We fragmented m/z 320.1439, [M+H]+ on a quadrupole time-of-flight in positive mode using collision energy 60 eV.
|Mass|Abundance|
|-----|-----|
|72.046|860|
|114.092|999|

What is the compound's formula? C16H21N3O2S
What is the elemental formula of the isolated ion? C16H22N3O2S+
What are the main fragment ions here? 114.092 C6H12NO+, 72.046 C3H6NO+
Putative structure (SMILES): CN(C)C(=O)CCCSc1nc2ccc(C)cc2c(=O)n1C
